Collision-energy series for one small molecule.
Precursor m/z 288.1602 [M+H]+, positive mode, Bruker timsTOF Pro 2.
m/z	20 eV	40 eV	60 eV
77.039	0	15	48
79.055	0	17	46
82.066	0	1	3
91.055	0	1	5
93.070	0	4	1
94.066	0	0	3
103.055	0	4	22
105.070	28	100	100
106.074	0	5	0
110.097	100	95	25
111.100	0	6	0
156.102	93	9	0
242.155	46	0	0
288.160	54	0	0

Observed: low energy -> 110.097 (C7H12N+) base peak; high energy -> 105.070 (C8H9+) base peak.
Q: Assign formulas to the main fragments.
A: 242.155 C16H20NO+, 156.102 C8H14NO2+, 110.097 C7H12N+, 105.070 C8H9+, 103.055 C8H7+, 79.055 C6H7+, 77.039 C6H5+
Q: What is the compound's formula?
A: C17H21NO3
Q: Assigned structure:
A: C1CCC2(C1)CN(C(=O)Cc1ccccc1C)C2C(=O)O
